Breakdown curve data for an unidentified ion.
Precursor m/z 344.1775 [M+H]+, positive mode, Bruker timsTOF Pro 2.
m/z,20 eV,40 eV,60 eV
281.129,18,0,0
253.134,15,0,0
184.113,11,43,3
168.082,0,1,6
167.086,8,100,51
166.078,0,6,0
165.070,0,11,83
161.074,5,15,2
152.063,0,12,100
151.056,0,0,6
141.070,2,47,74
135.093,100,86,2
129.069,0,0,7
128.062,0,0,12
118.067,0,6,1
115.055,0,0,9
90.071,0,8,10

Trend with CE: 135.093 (C5H12FN2O+) dominant early, 152.063 (C7H7FN3+) dominant late.
- Major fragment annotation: 281.129 C17H17N2O2+; 184.113 C13H14N+; 165.070 C13H9+; 161.074 C6H10FN2O2+; 152.063 C7H7FN3+; 141.070 C11H9+; 135.093 C5H12FN2O+; 128.062 C5H7FN3+
- What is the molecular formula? C19H22FN3O2
- What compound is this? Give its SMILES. CC(NC(=O)NC1CC1c1ccc2ccccc2c1)C(=O)NCCF
